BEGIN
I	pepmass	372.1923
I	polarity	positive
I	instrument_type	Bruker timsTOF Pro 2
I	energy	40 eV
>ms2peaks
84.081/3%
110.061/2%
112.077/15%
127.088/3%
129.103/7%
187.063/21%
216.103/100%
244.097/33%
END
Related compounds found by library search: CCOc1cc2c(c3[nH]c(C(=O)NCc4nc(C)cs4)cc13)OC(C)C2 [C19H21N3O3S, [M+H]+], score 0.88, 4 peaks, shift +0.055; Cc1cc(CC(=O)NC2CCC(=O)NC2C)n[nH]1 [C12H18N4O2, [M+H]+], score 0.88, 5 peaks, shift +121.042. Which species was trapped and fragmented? [M+H]+. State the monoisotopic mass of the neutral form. 371.1845. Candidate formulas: C20H25N3O4 (+1.4 ppm), C23H24F3N (-2.9 ppm), C15H26ClN7O2 (+3.7 ppm), C21H26FN3S (+5.1 ppm); 61 CHNOPSFCl formulas within 10 ppm. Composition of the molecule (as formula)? C20H25N3O4. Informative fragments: 84.081 = tetrahydropyridinium (piperidine type). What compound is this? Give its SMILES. CCOc1cc2c(c3[nH]c(C(=O)N4CCC(C(N)=O)CC4)cc13)OC(C)C2.
